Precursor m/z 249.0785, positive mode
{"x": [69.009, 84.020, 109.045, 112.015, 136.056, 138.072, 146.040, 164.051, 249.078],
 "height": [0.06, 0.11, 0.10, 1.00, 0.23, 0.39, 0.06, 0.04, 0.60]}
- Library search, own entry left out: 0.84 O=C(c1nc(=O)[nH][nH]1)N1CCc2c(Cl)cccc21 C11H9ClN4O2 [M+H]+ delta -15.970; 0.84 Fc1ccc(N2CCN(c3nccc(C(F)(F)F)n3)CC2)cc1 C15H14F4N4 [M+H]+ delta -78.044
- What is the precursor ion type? [M+H]+
- Neutral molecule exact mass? 248.0710
- Which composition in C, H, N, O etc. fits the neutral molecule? C11H9FN4O2
- Molecular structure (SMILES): O=C(c1nc(=O)[nH][nH]1)N1CCc2ccc(F)cc21
- What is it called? 5-(6-fluoro-2,3-dihydro-1H-indole-1-carbonyl)-2,3-dihydro-1H-1,2,4-triazol-3-one
- Instrument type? Bruker timsTOF Pro 2
- Energy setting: 20/40/60 eV combined
- CCS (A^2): 149.2
